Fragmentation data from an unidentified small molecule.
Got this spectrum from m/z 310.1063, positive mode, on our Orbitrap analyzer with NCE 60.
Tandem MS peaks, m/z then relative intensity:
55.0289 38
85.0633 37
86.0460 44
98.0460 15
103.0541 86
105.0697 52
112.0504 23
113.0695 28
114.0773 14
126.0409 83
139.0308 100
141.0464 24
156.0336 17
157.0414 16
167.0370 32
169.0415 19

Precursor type [M+H]+; M(neutral) = 310.1063 - 1.0073 = 309.0990 Da.
26 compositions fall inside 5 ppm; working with C13H16ClN5O2 (-0.7 ppm; RDBE 8).
Consistent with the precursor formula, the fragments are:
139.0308 C8H8Cl+, loss of C5H9N5O2
126.0409 C3H4N5O+, loss of C10H13ClO
105.0697 C8H9+, loss of C5H8ClN5O2
103.0541 C8H7+, loss of C5H10ClN5O2
86.0460 CH4N5+, loss of C12H13ClO2
Substructures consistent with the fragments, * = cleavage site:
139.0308 *c1cc(C)c(Cl)c(C)c1
105.0697 *c1cc(C)c(*)c(C)c1
103.0541 *c1cc(C)c(*)c(C)c1
86.0460 *Nc1nnn(*)n1
It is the C13H16ClN5O2 compound drawn as CCn1nnc(NC(=O)COc2cc(C)c(Cl)c(C)c2)n1.
